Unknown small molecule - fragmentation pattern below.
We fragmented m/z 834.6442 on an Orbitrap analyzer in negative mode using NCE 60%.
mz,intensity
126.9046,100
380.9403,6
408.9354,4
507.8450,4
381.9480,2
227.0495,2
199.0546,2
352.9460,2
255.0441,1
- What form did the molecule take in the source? [M-H]-
- How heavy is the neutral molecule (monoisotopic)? 835.6551
- Elemental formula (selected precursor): C20H7I4O5-
- Which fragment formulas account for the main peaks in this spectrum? 126.9046 I-
- m/z 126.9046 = I-
- What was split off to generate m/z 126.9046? C20H7I3O5
- Do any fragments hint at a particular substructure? 126.9046 = iodide
- Formula: C20H8I4O5
- Double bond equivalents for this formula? 15
- Which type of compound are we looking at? Benzopyrans / 1-benzopyrans
- Functional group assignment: lactone; phenol; benzene ring
- Translate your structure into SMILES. O=C1OC2(c3ccccc31)c1cc(I)c(O)c(I)c1Oc1c2cc(I)c(O)c1I
- Compound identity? Erythrosin B
